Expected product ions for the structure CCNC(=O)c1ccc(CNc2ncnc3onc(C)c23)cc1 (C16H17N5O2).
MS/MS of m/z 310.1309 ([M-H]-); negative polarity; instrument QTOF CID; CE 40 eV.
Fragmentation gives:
78.0335 [0.04]
94.0400 [0.03]
106.0410 [0.28]
121.0396 [0.03]
122.0354 [0.19]
147.0315 [0.15]
148.0388 [0.57]
148.0772 [0.09]
149.0464 [1.00]
161.0454 [0.04]
238.0719 [0.02]
Collision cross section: 191.2
